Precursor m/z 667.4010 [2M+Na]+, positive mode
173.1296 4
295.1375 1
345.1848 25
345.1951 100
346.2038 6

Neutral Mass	322.2045
Formula	C21H26N2O
Smiles	c1(CC2(NC(=O)CCCc3ccccn3)CCCC2)ccccc1
Instrument	Bruker timsTOF Pro 2
Collision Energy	60 eV
Ccs	258.4
